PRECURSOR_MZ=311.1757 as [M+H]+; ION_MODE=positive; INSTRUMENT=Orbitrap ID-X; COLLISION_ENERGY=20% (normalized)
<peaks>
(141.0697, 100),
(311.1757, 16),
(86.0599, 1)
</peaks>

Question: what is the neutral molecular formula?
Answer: C19H22N2O2
Question: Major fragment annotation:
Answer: 141.0697 C11H9+
Question: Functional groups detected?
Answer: amide; tertiary amine; benzene ring; morpholine
Question: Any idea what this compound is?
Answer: N-cyclopropyl-4-[(naphthalen-1-yl)methyl]morpholine-2-carboxamide
Question: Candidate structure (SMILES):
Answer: O=C(NC1CC1)C1CN(Cc2cccc3ccccc23)CCO1
